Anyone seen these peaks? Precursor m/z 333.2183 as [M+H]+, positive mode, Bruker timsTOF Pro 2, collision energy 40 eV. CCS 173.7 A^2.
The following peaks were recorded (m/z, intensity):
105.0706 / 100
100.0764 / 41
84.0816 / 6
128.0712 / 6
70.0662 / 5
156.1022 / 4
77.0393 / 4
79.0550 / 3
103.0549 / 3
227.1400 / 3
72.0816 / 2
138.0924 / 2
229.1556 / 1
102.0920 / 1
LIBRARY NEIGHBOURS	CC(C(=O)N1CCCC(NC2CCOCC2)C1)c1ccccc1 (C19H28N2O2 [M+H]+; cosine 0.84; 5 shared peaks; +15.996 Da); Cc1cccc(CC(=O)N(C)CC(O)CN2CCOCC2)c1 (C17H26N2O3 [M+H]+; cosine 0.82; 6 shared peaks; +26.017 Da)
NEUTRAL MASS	332.2100
FORMULA	C19H28N2O3
GROUPS	amide; tertiary amine; benzene ring; piperidine; morpholine
SMILES	O1CCN(C)CC1C(=O)N1CCC(OCc2ccccc2C)CC1
NAME	4-methyl-2-{4-[(2-methylphenyl)methoxy]piperidine-1-carbonyl}morpholine
